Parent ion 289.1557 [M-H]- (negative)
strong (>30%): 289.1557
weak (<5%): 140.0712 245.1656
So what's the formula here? C16H22N2O3. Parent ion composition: C16H21N2O3-. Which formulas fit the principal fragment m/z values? 245.1656 C15H21N2O-, 140.0712 C7H10NO2-. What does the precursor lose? CO2 (carbon dioxide) to 245.1656. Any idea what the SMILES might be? Cc1cc(C)ccc1NC(=O)CN1CCC(C(=O)O)CC1. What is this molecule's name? 1-{[(2,4-dimethylphenyl)carbamoyl]methyl}piperidine-4-carboxylic acid. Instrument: Orbitrap ID-X. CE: NCE 20%.
